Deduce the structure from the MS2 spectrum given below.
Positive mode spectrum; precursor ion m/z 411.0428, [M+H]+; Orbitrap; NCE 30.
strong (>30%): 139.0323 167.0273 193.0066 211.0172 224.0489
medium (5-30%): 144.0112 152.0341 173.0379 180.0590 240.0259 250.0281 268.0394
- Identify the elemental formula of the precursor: C15H15N4O6S2+
- Can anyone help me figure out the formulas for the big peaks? 211.0172 C8H7N2O3S+, 193.0066 C8H5N2O2S+, 167.0273 C7H7N2OS+
- Write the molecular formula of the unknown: C15H14N4O6S2
- Identify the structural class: Organoheterocyclic compounds > Lactams > Beta lactams
- Substructures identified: carboxylic acid; amide; lactam; aniline nitrogen; thioether; thiazole
- Identify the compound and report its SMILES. Nc1nc(C(=CCC(=O)O)C(=O)NC2C(=O)N3C(C(=O)O)=CCSC23)cs1
- Common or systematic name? ceftibuten
